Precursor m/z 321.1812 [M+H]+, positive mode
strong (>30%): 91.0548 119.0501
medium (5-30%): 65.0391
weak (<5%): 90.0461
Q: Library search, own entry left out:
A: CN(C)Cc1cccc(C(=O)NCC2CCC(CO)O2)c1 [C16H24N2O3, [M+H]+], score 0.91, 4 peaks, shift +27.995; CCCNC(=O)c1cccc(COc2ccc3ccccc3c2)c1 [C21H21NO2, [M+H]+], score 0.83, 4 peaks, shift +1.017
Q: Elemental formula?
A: C17H24N2O4
Q: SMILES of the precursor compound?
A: COCC1(C(=O)O)CCCN1Cc1cccc(C(=O)N(C)C)c1
Q: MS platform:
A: Bruker timsTOF Pro 2
Q: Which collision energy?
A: 60 eV
Q: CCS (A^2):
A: 170.6
